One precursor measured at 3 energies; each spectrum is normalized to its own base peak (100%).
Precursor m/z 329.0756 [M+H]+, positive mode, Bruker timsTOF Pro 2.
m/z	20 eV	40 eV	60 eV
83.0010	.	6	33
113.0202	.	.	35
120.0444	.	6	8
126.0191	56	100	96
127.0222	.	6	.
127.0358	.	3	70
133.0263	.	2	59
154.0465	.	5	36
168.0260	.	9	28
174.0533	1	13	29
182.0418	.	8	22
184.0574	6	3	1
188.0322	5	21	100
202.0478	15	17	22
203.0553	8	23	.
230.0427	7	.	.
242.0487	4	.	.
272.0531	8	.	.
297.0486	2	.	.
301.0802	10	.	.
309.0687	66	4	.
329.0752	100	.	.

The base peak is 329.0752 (C14H12F3N2O4+) when the collision energy is low and 188.0322 (C8H5F3NO+) when it is high.
Q: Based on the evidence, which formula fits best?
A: C14H11F3N2O4
Q: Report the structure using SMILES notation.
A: COc1cc(C(=O)N2CCOc3c2cccc3C(F)(F)F)on1
